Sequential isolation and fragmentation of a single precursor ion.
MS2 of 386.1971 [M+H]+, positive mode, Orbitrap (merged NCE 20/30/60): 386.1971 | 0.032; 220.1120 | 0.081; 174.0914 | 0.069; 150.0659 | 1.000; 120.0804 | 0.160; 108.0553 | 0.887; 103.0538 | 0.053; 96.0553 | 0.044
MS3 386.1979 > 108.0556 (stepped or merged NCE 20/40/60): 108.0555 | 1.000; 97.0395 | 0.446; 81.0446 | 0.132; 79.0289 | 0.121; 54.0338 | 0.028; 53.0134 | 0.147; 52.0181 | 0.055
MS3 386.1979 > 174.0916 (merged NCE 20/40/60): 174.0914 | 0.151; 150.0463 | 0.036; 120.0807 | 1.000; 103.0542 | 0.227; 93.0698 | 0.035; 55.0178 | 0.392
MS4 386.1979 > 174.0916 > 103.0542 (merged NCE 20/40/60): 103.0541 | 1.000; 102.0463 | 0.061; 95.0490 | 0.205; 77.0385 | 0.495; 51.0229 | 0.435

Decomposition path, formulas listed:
C23H24N5O+ -(C18H18N2O)-> C5H6N3+
C23H24N5O+ -(C12H12N4)-> C11H12NO+ -(C3H5NO)-> C8H7+
1. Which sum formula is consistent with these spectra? C23H23N5O
2. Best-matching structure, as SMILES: O=C(CCNc1ncccn1)NCC(c1ccccc1)c1c[nH]c2ccccc12
